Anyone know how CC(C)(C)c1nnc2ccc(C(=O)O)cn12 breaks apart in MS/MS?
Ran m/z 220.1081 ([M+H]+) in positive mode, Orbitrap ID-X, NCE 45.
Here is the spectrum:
Major (>30%): 93.044,119.024,164.045 [C7H6N3O2+],220.108 [C11H14N3O2+]. Moderate (5-30%): 57.070 [C4H9+],136.050 [C6H6N3O+],137.034.
